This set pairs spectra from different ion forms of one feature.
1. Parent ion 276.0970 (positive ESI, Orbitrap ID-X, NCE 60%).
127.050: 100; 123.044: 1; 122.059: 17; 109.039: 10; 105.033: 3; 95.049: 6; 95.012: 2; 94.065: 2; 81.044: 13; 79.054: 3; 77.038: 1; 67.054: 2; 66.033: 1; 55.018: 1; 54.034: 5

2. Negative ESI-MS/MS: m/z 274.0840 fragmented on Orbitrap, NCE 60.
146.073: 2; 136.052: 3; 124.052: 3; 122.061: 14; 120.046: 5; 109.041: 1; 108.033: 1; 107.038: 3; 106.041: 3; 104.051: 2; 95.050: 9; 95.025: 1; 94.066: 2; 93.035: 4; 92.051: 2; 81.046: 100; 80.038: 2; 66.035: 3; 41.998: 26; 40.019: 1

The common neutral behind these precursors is 275.0897 from 276.0970 as [M+H]+; 275.0913 from 274.0840 as [M-H]-.
Formula: C13H13N3O4
Fragments: from the [M-H]- precursor, 122.061 C7H8NO-; 120.046 C7H6NO-; 95.050 C6H7O-; 81.046 C4H5N2-; 41.998 CNO-
Smiles: O=C(c1cnc(C)[nH]1)N1CCc2occc2C1C(=O)O
